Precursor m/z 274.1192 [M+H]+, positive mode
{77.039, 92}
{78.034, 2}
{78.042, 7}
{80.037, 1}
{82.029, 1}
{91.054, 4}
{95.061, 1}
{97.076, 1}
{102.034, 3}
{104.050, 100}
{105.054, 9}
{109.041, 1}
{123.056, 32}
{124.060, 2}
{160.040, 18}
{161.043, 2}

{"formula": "C14H15N3O3", "smiles": "OC(=O)c1cc(C)ccc1NC(=O)c1cc(C)nn1C", "instrument": "Bruker timsTOF Pro 2", "collision_energy": "60 eV", "ccs": "165.0"}
